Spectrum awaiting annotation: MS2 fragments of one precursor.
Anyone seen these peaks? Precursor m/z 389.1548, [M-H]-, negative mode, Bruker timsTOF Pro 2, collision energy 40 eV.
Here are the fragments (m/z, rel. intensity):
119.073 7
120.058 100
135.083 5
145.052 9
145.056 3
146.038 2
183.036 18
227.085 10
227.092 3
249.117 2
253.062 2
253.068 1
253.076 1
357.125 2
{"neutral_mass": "390.1613", "precursor_ion": "C20H25N2O4S-", "fragments": "227.085 C10H15N2O2S-; 183.036 C8H9NO2S-; 135.083 C9H11O-; 120.058 C8H8O-", "formula": "C20H26N2O4S", "rdbe": "9", "groups": "amide, methoxy, sulfonamide, benzene ring", "smiles": "c1(S(=O)(=O)N(C)C)cc(C)c(C)c(NC(=O)Cc2cc(C)ccc2OC)c1"}
